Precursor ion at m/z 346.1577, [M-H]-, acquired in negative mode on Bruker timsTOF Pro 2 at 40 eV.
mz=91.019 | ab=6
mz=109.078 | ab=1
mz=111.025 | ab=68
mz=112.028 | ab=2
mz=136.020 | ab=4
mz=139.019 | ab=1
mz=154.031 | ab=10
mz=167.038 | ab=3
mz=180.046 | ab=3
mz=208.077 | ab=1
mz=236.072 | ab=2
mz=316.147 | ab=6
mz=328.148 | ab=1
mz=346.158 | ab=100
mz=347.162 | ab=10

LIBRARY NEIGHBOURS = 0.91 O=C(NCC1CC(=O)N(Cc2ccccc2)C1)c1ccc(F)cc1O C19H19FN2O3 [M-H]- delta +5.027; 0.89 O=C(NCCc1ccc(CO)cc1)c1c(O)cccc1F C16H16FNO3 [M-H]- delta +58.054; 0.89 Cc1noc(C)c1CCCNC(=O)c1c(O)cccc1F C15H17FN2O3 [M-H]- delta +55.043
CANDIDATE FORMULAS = C18H22FN3O3 (+1.3 ppm), C10H21N9O5 (-4.6 ppm), C13H28F3N3S2 (-7.8 ppm), C16H21F4N3O (+8.4 ppm); 51 CHNOPSFCl formulas within 10 ppm
FORMULA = C18H22FN3O3
GROUPS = amide, phenol, benzene ring, pyrazole, aryl fluoride
SMILES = Cc1nn(C)c(C)c1C1OCCC1CNC(=O)c1ccc(F)cc1O
NAME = rac-4-fluoro-2-hydroxy-N-{[(2R,3S)-2-(1,3,5-trimethyl-1H-pyrazol-4-yl)oxolan-3-yl]methyl}benzamide
